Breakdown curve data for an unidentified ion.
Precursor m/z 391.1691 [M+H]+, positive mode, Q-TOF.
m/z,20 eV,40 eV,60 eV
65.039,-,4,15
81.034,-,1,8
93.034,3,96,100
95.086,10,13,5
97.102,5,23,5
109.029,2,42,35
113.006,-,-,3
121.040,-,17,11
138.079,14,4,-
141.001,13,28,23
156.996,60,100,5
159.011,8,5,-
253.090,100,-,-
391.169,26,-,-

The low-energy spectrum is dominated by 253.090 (C13H17O3S+), the high-energy spectrum by 93.034 (C6H5O+).
- Which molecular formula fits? C20H26N2O4S
- Structure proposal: Cc1noc(C2CC2)c1NS(=O)(=O)c1ccc(OCC2CCCCC2)cc1
